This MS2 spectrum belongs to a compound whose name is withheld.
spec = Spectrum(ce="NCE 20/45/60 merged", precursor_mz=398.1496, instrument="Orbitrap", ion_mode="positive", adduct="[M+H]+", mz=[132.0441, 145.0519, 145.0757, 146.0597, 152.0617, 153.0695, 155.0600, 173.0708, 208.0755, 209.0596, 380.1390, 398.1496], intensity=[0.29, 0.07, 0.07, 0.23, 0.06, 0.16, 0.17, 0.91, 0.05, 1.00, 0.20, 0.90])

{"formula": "C24H19N3O3", "smiles": "Cn1nc(CNC(=O)c2ccccc2C(=O)c2ccccc2)c2ccccc2c1=O"}
